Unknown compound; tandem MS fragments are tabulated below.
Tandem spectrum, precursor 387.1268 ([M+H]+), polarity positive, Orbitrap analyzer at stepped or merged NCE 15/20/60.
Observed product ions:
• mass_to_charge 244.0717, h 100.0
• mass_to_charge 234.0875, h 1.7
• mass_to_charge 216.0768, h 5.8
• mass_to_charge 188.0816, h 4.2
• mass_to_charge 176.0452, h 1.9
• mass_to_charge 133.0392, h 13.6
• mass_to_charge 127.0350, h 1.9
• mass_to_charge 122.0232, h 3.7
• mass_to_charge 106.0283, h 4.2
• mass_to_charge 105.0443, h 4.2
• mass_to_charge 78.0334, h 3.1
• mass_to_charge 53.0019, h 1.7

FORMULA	C19H16F2N4O3
SMILES	O=C(Cn1cc(-c2nc(C3CC3)no2)ccc1=O)NCc1ccc(F)cc1F
